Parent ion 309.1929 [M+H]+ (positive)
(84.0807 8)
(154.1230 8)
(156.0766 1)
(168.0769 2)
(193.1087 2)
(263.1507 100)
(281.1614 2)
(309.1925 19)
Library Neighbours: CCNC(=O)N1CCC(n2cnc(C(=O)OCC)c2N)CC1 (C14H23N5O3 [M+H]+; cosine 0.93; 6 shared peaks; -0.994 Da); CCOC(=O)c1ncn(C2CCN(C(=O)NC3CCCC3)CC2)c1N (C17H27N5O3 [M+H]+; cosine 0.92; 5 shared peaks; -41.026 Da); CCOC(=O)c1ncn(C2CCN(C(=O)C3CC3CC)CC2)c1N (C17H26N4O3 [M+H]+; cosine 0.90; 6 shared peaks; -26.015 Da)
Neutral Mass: 308.1848
Formula: C15H24N4O3
Fragments: 263.1507 C13H19N4O2+; 154.1230 C9H16NO+; 84.0807 C5H10N+
Smiles: CCCC(=O)N1CCC(n2cnc(C(=O)OCC)c2N)CC1
Name: ethyl 5-amino-1-(1-butanoylpiperidin-4-yl)-1H-imidazole-4-carboxylate
Instrument: Bruker timsTOF Pro 2
Collision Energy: 20 eV
Ccs: 181.2
